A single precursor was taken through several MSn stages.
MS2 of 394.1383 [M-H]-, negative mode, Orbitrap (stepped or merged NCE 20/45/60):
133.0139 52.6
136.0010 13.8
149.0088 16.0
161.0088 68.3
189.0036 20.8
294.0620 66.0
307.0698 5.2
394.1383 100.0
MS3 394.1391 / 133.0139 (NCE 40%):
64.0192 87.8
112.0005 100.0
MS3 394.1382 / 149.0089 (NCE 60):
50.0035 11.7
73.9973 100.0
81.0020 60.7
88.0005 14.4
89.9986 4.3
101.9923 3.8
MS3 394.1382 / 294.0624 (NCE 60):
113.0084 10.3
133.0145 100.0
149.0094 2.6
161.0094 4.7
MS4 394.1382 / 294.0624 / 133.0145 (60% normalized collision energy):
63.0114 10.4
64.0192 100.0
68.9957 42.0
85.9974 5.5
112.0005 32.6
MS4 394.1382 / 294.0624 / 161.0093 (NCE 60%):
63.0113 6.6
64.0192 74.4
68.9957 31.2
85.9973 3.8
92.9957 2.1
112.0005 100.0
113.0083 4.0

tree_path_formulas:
C19H19F3N3O3-, minus C14H17N2O3 gives C5H2F3N-
C19H19F3N3O3-, minus C5H10NO gives C14H9F3N2O2-, minus C9H7NO2 gives C5H2F3N-
C19H19F3N3O3-, minus C5H10NO gives C14H9F3N2O2-, minus C8H7NO gives C6H2F3NO-
Formula	C19H20F3N3O3
Smiles	O=C(NC(CN1CCOCC1)c1ccccc1)c1cc(C(F)(F)F)c[nH]c1=O
